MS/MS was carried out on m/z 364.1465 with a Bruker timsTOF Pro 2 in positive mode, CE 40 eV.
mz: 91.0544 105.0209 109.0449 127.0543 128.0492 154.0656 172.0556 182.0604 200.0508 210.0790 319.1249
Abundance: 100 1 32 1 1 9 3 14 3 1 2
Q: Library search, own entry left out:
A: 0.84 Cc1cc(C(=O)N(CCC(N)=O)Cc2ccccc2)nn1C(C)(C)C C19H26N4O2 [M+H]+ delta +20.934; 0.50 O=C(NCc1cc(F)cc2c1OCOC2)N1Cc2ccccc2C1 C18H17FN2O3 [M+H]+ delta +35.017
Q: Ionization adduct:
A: [M+H]+
Q: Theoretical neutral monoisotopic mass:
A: 363.1383
Q: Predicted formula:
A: C21H18FN3O2
Q: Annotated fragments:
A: 109.0449 C7H6F+, 91.0544 C7H7+
Q: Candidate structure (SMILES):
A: c1ccc(CN(Cc2ccccc2F)C(=O)c2ccc(C(N)=O)nc2)cc1
